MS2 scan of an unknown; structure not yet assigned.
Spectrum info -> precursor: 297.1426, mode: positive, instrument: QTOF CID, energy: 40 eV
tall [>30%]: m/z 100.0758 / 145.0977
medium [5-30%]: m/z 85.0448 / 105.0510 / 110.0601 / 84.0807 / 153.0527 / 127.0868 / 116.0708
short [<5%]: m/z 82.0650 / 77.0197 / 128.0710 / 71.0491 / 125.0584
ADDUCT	[M+H]+
NEUTRAL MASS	296.1348
PRECURSOR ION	C12H20F3N2O3+
FRAGMENTS	145.0977 C6H13N2O2+, 100.0758 C5H10NO+, 85.0448 C5H6F+
DIAGNOSTIC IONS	84.0807 = tetrahydropyridinium (piperidine type)
FORMULA	C12H19F3N2O3
RDBE	3
GROUPS	amide; alcohol; piperidine; trifluoromethyl
SMILES	CC(C)(CC(=O)N1CCCC(O)(C(N)=O)C1)C(F)(F)F
